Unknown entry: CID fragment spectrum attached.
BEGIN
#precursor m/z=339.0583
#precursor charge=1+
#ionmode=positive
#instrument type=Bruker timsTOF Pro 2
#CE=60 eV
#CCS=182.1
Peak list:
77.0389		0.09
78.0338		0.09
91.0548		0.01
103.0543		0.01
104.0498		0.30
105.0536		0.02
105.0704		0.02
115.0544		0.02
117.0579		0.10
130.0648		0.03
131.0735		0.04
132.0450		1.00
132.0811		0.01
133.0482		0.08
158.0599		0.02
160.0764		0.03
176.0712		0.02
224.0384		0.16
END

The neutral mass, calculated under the [M+H]+ assumption, is 339.0583 - 1.0073 = 338.0510 Da.
Accurate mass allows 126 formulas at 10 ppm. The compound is C13H14N4O3S2 (+0.9 ppm, 9 rings plus double bonds).
Which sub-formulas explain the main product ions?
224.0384 C10H10NO3S+, loss of C3H5N3S
160.0764 C10H10NO+, loss of C3H5N3O2S2
132.0450 C8H6NO+, loss of C5H9N3O2S2
131.0735 C9H9N+, loss of C4H6N3O3S2
117.0579 C8H7N+, loss of C5H8N3O3S2
104.0498 C7H6N+, loss of C6H9N3O3S2
77.0389 C6H5+, loss of C7H10N4O3S2; phenyl
Likely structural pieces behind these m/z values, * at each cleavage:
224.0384 *C(=O)c1ccc(N2CCCS2(=O)=O)cc1
77.0389 *c1ccc(*)cc1
Which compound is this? 4-(1,1-dioxo-1lambda6,2-thiazolidin-2-yl)-N-(5-methyl-1,3,4-thiadiazol-2-yl)benzamide, C13H14N4O3S2, SMILES Cc1nnc(NC(=O)c2ccc(N3CCCS3(=O)=O)cc2)s1.
